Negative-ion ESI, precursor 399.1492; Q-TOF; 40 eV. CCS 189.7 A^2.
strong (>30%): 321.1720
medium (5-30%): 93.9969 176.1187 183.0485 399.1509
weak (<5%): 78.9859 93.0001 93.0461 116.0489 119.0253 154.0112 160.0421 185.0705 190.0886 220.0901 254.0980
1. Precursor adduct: [M-H]-
2. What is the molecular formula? C20H24N4O3S
3. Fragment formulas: 321.1720 C19H21N4O-; 176.1187 C10H14N3-; 93.9969 CH4NO2S-; 93.0461 C5H5N2-
4. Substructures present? amide; sulfonamide; benzene ring; pyridine; piperidine
5. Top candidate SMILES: CS(=O)(=O)N1CCCC(Nc2ncccc2C(=O)N2CCc3ccccc32)C1
